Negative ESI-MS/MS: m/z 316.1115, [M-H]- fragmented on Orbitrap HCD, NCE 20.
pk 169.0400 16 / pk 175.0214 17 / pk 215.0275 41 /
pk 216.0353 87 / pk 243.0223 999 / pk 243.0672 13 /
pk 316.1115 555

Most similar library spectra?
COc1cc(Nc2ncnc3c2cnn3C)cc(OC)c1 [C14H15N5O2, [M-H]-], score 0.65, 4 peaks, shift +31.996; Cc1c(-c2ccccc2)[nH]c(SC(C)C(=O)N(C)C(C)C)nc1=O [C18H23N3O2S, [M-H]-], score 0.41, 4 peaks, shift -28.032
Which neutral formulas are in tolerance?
C14H21FNO4P (-1.4 ppm), C17H20NO3P (+2.2 ppm), C16H19N3O2S (-3.2 ppm); 23 CHNOPSFCl formulas within 5 ppm
What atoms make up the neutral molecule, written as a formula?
C16H19N3O2S
Mass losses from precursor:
C4H11N (diethylamine) to 243.0223
What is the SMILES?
CCN(CC)C(=O)CSc1nc(=O)cc(-c2ccccc2)[nH]1
